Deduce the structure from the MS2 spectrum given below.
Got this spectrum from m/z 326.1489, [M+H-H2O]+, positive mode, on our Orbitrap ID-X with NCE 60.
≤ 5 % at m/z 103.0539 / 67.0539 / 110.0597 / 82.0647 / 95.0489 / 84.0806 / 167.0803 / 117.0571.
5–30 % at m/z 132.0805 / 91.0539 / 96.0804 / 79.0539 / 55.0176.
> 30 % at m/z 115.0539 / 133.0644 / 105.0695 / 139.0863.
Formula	C18H21N3O4
Smiles	O=C(CN1C(=O)NC2(CCCC2)C1=O)NC1c2ccccc2CC1O
